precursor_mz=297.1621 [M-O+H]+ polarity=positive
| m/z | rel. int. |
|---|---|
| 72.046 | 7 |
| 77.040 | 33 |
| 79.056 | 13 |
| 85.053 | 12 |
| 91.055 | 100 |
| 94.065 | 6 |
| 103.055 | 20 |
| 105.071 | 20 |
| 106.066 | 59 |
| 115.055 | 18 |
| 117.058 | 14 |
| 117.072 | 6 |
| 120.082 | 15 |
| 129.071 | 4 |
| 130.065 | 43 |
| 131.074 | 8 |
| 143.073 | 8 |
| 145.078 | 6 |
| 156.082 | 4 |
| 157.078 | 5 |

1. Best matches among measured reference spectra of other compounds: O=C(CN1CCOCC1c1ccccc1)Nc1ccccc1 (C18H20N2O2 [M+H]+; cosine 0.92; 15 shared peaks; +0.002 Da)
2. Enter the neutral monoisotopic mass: 312.1508
3. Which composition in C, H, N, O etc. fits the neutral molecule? C15H24N2O3S
4. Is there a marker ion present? 77.040 = phenyl
5. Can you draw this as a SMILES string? C1(C(C)N)CCCCN1S(=O)(=O)c1ccc(OC)cc1C
6. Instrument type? Bruker timsTOF Pro 2
7. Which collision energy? 60 eV
8. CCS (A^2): 168.7
